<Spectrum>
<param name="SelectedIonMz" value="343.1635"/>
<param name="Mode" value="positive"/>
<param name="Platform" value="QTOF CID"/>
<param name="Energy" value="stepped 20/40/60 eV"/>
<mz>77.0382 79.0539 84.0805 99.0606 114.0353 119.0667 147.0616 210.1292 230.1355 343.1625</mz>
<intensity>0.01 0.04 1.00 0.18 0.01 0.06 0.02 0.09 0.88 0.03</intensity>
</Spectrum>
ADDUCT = [M+H]+
NEUTRAL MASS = 342.1555
CANDIDATE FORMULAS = C12H27N2O7P (+1.9 ppm), C17H21F3N2O2 (+2.1 ppm), C16H29ClF2OS (-9.8 ppm); 57 CHNOPSFCl formulas within 10 ppm
FORMULA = C17H21F3N2O2
SMILES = O=C(C1CCCC(F)(F)C1)N1CCCC(Oc2ncccc2F)C1
NAME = 2-{[1-(3,3-difluorocyclohexanecarbonyl)piperidin-3-yl]oxy}-3-fluoropyridine
